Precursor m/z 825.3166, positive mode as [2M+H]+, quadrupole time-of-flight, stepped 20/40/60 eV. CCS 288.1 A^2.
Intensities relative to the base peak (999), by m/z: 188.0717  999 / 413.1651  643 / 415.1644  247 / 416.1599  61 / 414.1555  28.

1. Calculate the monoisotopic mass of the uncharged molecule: 412.1554
2. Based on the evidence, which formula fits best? C23H25ClN2O3
3. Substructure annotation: amide; lactam; benzene ring; aryl chloride
4. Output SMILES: CN1C(=O)CCc2cc(C(=O)NCC3(c4ccc(Cl)cc4)CCOCC3)ccc21
